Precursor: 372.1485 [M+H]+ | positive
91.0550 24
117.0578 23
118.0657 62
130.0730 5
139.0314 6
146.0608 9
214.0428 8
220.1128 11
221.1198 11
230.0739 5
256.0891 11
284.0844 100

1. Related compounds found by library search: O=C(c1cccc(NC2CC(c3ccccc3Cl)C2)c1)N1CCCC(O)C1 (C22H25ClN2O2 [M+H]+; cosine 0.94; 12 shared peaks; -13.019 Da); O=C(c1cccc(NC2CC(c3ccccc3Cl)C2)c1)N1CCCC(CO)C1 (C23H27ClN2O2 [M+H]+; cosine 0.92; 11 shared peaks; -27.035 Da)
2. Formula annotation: C20H22ClN3O2
3. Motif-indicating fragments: 91.0550 = benzyl/tropylium
4. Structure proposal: NC(=O)CCNC(=O)c1cccc(NC2CC(c3ccccc3Cl)C2)c1
5. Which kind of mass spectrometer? Bruker timsTOF Pro 2
6. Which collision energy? 40 eV
7. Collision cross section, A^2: 201.1
